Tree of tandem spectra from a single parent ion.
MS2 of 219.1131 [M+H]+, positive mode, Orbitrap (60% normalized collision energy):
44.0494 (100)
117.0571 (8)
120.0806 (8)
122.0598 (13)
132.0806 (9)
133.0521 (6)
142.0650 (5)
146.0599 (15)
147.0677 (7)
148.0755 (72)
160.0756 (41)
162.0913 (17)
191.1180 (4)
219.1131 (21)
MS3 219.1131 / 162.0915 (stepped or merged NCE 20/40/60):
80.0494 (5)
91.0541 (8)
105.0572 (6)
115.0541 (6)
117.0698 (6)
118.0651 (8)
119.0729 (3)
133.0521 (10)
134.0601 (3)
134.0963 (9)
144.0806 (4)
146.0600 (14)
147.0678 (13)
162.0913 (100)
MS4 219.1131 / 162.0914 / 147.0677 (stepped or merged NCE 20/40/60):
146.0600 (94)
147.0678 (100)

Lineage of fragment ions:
C12H15N2O2+, minus C2H3NO gives C10H12NO+, minus CH3 gives C9H9NO+
Write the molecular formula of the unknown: C12H14N2O2
What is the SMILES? O=CN1CC2CC(C1)c1cccc(=O)n1C2
State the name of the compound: N-Formylcytisine
Which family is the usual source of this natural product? Fabaceae
